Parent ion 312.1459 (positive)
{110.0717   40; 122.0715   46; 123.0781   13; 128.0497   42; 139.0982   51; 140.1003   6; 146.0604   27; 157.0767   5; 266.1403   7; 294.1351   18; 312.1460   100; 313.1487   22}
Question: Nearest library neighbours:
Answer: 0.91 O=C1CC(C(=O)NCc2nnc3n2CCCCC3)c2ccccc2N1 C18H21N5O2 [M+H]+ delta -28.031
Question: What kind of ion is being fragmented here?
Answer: [M+H]+
Question: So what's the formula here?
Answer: C16H17N5O2
Question: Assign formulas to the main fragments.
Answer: 139.0982 C6H11N4+, 128.0497 C9H6N+, 122.0715 C6H8N3+
Question: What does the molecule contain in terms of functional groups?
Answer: amide; lactam; benzene ring
Question: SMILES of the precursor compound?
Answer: O=C1CC(C(=O)NCc2nnc3n2CCC3)c2ccccc2N1
Question: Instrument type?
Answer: Bruker timsTOF Pro 2
Question: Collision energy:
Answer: 20/40/60 eV combined
Question: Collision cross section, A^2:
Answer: 169.3
